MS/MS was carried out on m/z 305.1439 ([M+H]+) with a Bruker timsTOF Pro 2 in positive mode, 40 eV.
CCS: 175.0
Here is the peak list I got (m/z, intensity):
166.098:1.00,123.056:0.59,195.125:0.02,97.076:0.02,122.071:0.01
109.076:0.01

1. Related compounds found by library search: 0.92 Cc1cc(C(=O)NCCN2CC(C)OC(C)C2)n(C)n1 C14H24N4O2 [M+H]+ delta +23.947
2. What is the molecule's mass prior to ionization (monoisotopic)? 304.1358
3. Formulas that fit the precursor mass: C11H23ClF2N2O3 (+0.3 ppm), C15H20N4OS (+2.8 ppm), C14H25ClN2OS (-3.3 ppm), C9H22F2N4O3S (-4.7 ppm), C8H21FN4O7 (-9.2 ppm); 32 CHNOPSFCl formulas within 10 ppm
4. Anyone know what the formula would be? C15H20N4OS
5. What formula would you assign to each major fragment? 166.098 C8H12N3O+; 123.056 C6H7N2O+
6. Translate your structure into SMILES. Cc1cc(C(=O)NCCN2CCc3sccc3C2)n(C)n1
7. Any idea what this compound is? 1,3-dimethyl-N-(2-{4H,5H,6H,7H-thieno[3,2-c]pyridin-5-yl}ethyl)-1H-pyrazole-5-carboxamide
